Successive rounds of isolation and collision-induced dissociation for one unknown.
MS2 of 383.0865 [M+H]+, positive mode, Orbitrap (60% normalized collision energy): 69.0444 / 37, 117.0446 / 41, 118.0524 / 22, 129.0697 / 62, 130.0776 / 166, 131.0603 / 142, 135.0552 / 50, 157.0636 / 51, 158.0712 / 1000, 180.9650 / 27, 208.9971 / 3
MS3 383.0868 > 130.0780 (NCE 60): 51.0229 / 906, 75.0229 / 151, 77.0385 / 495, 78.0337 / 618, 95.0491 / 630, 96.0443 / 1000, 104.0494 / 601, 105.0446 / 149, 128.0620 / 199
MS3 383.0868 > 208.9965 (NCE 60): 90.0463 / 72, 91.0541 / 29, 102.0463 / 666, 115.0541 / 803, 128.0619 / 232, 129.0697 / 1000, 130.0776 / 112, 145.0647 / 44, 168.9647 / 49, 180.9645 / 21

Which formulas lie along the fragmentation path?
C19H20BrN4+ -(C9H10BrN4)-> C10H10+
C19H20BrN4+ -(C9H10N4)-> C10H10Br+
FORMULA	C19H19BrN4
SMILES	Brc1cccc(C2(CNC(c3cccnc3)c3ncc[nH]3)CC2)c1
